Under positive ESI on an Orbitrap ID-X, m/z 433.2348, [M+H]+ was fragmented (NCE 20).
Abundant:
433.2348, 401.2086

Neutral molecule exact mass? 432.2274
Give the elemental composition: C24H28N6O2
Please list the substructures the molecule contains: ester, methoxy, benzene ring, piperazine
Give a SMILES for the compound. COC(=O)c1cnc(N2CCN(c3nnc(Cc4ccccc4)c(C)c3C)CC2C)cn1
